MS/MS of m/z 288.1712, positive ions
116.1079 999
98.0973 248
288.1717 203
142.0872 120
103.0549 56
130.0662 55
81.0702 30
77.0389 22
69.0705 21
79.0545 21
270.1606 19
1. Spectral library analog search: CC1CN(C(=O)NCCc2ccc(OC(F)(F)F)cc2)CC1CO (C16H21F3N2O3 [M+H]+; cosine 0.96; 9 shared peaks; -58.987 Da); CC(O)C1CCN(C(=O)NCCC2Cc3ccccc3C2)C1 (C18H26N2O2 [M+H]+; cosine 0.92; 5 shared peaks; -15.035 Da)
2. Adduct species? [M+H]+
3. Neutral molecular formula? C16H21N3O2
4. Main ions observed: 142.0872 C7H12NO2+, 116.1079 C6H14NO+, 98.0973 C6H12N+
5. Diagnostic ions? 77.0389 = phenyl
6. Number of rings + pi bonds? 8
7. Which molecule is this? N-[2-(3-cyanophenyl)ethyl]-4-(hydroxymethyl)piperidine-1-carboxamide
8. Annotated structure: N#Cc1cccc(CCNC(=O)N2CCC(CO)CC2)c1
9. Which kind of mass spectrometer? Bruker timsTOF Pro 2
10. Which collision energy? 20/40/60 eV combined
11. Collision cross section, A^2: 165.7
